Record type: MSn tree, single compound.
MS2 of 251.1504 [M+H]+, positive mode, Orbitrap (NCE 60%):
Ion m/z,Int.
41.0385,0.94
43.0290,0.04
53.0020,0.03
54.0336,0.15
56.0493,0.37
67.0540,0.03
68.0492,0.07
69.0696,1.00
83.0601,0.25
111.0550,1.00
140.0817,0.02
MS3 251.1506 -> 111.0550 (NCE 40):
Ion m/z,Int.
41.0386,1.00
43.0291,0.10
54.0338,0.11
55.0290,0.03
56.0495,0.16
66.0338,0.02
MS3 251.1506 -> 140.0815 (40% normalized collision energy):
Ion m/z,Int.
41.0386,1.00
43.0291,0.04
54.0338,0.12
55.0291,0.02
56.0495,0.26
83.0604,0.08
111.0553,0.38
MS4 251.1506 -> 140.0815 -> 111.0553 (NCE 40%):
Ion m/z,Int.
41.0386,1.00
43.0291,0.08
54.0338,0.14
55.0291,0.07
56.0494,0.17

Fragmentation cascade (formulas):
C12H19N4O2+ -(C7H12N2O)-> C5H7N2O+
C12H19N4O2+ -(C6H9NO)-> C6H10N3O+ -(CH3N)-> C5H7N2O+
Formula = C12H18N4O2
Smiles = O=C(NCc1nc(C2CC2)no1)NC1CCCC1
